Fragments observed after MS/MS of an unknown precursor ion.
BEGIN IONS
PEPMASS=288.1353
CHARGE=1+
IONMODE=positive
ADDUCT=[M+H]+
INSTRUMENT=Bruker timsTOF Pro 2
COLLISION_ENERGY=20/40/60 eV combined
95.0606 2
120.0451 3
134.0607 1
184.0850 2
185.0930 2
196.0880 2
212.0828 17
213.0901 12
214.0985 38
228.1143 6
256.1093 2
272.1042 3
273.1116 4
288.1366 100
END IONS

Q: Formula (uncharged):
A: C15H17N3O3
Q: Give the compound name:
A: methyl 3-(2-methoxyphenyl)-5H,6H,7H,8H-[1,2,4]triazolo[4,3-a]pyridine-7-carboxylate
Q: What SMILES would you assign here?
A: COC(=O)C1CCn2c(nnc2-c2ccccc2OC)C1
